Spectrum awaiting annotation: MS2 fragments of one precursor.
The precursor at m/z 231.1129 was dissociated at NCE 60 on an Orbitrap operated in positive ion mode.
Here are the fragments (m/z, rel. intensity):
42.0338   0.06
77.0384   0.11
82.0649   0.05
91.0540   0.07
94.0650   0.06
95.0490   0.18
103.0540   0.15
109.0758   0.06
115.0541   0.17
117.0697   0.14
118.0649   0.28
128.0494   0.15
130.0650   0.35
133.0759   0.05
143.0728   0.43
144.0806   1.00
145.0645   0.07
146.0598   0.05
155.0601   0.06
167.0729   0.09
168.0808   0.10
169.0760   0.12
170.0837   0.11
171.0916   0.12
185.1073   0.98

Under [M+H]+, neutral M equals 231.1129 - 1.0073 = 230.1056 Da.
The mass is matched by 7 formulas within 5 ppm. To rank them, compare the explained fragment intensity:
C13H14N2O2 +0.4 ppm, 100%
C10H15FN2O3 -4.6 ppm, 12%
C5H16ClFN6O -0.8 ppm, 9%
C8H15ClN6 +4.1 ppm, 8%
Unlike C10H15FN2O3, C13H14N2O2 can explain m/z 185.1073, namely as C12H13N2+.
Result: C13H14N2O2 explains the most MS/MS signal at +0.4 ppm, RDBE 8.
Peak-by-peak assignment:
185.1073 C12H13N2+, loss of formic acid (or H2O + CO) (CH2O2)
171.0916 C11H11N2+, loss of acetic acid (C2H4O2)
170.0837 C11H10N2+, loss of C2H5O2
169.0760 C11H9N2+, loss of C2H6O2
168.0808 C12H10N+, loss of CH5NO2
167.0729 C12H9N+, loss of CH6NO2
77.0384 C6H5+, loss of C7H10N2O2; phenyl
Give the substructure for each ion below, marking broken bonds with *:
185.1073 *Cc1c(C)nn(-c2ccccc2)c1C
171.0916 *c1c(C)nn(-c2ccccc2)c1C
170.0837 *c1c(C)nn(-c2ccccc2)c1C
169.0760 *c1c(C)nn(-c2ccccc2)c1C
Everything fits c1(C)nn(-c2ccccc2)c(C)c1CC(=O)O, a C13H14N2O2 molecule.
